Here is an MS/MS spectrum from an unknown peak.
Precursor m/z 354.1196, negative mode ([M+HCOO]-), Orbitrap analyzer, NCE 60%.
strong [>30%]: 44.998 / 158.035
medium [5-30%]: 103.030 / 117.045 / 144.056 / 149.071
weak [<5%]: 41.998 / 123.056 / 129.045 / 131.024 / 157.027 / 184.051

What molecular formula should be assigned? C16H15N5O2
Which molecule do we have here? 6-[4-(2-Methoxypyridin-4-yl)-3-oxopiperazin-1-yl]pyridine-3-carbonitrile
Enter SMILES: COc1cc(N2CCN(c3ccc(C#N)cn3)CC2=O)ccn1
